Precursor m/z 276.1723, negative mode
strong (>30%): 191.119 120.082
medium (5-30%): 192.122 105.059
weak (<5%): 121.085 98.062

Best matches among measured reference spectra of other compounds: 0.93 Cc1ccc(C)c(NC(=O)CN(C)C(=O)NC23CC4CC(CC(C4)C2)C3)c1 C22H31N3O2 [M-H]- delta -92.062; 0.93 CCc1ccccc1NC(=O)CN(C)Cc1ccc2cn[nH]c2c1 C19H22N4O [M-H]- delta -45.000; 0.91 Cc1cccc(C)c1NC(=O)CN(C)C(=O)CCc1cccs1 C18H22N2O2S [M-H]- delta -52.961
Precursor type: [M-H]-
Which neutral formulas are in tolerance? C15H23N3O2 (+2.0 ppm), C14H28ClNO2 (-4.6 ppm), C10H24ClN7 (+5.1 ppm), C8H20FN9O (+7.5 ppm); 7 CHNOPSFCl formulas within 10 ppm
State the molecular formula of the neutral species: C15H23N3O2
Any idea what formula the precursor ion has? C15H22N3O2-
Assigned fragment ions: 191.119 C11H15N2O-; 120.082 C8H10N-; 105.059 C7H7N-
Double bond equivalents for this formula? 6
Structure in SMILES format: CCc1cccc(NC(=O)CN(C)CCC(=O)NC)c1
Instrument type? Bruker timsTOF Pro 2
Energy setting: 20/40/60 eV combined
CCS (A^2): 172.8
